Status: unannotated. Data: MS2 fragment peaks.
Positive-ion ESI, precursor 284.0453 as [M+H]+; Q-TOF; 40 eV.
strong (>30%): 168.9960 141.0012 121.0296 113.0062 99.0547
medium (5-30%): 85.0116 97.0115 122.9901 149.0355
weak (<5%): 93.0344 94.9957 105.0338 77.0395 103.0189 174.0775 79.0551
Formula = C9H9N5O4S
Smiles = n1nn(C)nc1NS(=O)(=O)c1ccc(C(=O)O)cc1
